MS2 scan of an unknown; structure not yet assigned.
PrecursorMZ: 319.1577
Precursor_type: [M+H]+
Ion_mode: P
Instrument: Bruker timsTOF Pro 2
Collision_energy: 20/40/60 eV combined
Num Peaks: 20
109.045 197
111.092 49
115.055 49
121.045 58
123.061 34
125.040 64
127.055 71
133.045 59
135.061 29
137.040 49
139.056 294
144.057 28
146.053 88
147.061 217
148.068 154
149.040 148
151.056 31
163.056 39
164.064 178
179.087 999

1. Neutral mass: 318.1492
2. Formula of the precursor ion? C16H20FN4O2+
3. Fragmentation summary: 179.087 C11H12FO+; 148.068 C10H9F+; 147.061 C10H8F+; 139.056 C8H8FO+; 109.045 C7H6F+
4. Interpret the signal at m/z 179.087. C11H12FO+
5. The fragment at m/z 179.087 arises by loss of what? C5H8N4O
6. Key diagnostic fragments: 109.045 = fluorobenzyl
7. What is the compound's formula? C16H19FN4O2
8. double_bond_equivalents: 9
9. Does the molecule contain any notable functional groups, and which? amide; methoxy; benzene ring; aryl fluoride
10. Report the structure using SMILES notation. CCn1cc(C(=O)NC2CC(c3ccc(OC)c(F)c3)C2)nn1
11. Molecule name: 1-ethyl-N-[(1r,3r)-3-(3-fluoro-4-methoxyphenyl)cyclobutyl]-1H-1,2,3-triazole-4-carboxamide
